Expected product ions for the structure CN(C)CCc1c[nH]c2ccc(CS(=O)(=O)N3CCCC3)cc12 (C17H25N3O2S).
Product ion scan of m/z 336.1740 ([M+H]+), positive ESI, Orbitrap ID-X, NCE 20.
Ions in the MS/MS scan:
S (30-100%) | 58.065 [C3H8N+]	201.139 [C13H17N2+]	336.174 [C17H26N3O2S+]
M (5-30%) | 291.116 [C15H19N2O2S+]
W (0-5%) | 158.096 [C11H12N+]
